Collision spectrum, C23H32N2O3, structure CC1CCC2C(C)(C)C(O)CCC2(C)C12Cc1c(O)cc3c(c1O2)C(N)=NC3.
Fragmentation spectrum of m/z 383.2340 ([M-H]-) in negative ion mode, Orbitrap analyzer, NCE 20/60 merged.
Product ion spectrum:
strong (>30%): 175.051 [C9H7N2O2-] 176.059 [C9H8N2O2-] 383.232 [C23H31N2O3-]
weak (<5%): 161.036 [C8H5N2O2-] 162.044 [C8H6N2O2-] 187.051 [C10H7N2O2-]
